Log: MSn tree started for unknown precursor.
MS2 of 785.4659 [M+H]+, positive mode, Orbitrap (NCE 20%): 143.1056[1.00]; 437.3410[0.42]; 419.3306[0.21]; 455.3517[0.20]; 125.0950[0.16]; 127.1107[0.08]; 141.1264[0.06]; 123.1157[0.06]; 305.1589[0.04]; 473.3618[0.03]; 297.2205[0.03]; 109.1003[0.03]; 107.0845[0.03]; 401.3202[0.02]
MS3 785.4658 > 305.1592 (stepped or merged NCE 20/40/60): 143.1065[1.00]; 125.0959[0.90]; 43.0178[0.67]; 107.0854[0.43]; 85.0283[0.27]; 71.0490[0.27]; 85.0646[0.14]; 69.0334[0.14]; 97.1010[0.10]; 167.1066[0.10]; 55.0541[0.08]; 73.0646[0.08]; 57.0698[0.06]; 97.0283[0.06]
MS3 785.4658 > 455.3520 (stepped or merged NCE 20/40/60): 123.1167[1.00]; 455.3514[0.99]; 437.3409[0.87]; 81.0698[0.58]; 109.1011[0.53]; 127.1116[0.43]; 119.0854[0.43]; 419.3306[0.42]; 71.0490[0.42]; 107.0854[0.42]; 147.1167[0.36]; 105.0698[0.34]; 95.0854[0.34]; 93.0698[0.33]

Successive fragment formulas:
C41H69O14+ -(C27H44O7)-> C14H25O7+
C41H69O14+ -(C11H22O11)-> C30H47O3+
{"formula": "C41H68O14", "name": "Isoastragaloside IV", "smiles": "CC(C)(OC1OC(CO)C(O)C(O)C1O)C1CCC(C)(C2C(O)CC3(C)C4CC(O)C5C(C)(C)C(OC6OCC(O)C(O)C6O)CCC56CC46CCC23C)O1"}
